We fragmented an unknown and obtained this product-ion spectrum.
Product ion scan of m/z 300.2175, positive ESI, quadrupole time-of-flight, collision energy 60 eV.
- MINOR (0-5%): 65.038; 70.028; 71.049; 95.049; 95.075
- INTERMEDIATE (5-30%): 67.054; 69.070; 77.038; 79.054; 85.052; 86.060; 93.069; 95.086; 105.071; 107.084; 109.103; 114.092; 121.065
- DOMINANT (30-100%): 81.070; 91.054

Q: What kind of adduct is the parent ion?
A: [M+H]+
Q: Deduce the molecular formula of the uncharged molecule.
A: C16H29NO4
Q: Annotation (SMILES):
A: CC(C)C1CC(CC(=O)N2CCOC(C(C)O)C2)CCO1
Q: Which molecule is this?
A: 1-[2-(1-hydroxyethyl)morpholin-4-yl]-2-[2-(propan-2-yl)oxan-4-yl]ethan-1-one
